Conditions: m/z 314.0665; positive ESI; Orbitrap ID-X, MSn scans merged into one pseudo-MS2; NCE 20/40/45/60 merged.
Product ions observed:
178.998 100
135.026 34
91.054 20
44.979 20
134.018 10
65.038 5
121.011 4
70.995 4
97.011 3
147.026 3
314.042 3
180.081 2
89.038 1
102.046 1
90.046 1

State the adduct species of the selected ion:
[M+H]+
Which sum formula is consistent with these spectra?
C17H15NOS2
What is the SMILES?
Cc1ccccc1C(=O)NC(c1ccsc1)c1cccs1
